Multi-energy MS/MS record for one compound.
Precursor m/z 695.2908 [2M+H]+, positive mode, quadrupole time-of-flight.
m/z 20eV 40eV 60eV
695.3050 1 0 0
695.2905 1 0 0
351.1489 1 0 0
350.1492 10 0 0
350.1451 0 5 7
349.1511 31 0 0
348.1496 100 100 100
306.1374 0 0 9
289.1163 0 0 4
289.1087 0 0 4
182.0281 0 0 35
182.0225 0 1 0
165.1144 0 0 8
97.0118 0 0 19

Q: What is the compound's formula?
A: C16H21N5O2S
Q: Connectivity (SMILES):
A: CC(=O)NCc1ccc(C(=O)N2CCn3c(nnc3C(C)C)C2)s1
